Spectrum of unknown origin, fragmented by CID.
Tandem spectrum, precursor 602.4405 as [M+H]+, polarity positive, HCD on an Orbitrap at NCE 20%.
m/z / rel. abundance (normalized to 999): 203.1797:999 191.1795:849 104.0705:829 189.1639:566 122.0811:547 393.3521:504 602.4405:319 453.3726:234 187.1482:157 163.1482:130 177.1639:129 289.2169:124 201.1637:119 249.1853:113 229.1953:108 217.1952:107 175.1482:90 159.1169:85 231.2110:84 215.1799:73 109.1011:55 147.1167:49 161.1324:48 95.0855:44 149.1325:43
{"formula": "C36H59NO6", "smiles": "C=C(C)C1CCC2(C(=O)OCC(N)(CO)CO)CCC3(C)C(CCC4C5(C)CCC(OC(C)=O)C(C)(C)C5CCC43C)C12"}
